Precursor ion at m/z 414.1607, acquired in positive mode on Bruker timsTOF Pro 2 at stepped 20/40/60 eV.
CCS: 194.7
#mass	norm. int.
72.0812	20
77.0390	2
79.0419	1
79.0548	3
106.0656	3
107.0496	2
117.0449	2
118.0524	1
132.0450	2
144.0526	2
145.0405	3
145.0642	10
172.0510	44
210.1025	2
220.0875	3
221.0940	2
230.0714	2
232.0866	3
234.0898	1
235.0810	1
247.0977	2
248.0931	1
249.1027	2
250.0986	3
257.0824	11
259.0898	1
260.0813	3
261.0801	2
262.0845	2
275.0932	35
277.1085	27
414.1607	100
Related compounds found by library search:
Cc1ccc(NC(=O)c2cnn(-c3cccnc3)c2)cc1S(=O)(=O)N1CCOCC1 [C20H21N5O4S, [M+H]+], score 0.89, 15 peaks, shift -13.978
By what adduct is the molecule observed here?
[M+H]+
Neutral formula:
C20H23N5O3S
Which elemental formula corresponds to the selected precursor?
C20H24N5O3S+
Count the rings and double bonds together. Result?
12
Molecular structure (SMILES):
O=S(=O)(c1cc(NC(=O)c2cnn(-c3cccnc3)c2)ccc1C)N(CC)CC
Identify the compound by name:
N-[3-(diethylsulfamoyl)-4-methylphenyl]-1-(pyridin-3-yl)-1H-pyrazole-4-carboxamide
